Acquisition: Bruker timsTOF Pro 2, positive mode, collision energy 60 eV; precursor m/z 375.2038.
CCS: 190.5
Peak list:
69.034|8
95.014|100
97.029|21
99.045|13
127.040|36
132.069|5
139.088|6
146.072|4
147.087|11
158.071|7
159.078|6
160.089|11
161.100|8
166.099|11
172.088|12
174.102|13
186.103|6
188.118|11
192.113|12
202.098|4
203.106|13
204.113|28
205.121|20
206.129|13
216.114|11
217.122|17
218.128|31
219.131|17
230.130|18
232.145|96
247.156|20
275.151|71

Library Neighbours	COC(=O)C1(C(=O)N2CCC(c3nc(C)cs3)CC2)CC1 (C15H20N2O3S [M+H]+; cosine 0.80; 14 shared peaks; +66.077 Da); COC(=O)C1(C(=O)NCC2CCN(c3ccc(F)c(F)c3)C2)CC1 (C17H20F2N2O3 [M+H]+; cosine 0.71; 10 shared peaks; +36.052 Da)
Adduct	[M+H]+
Candidate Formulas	C10H28FN8O4P (+2.7 ppm), C19H26N4O4 (+3.0 ppm), C14H32FN2O6P (-4.5 ppm), C18H30O8 (+6.6 ppm); 61 CHNOPSFCl formulas within 10 ppm
Formula	C19H26N4O4
Fragments	275.151 C14H19N4O2+; 232.145 C13H18N3O+; 95.014 C5H3O2+
Rdbe	9
Smiles	COC(=O)C1(C(=O)N2CCC(c3nccc(N4CCOCC4)n3)CC2)CC1
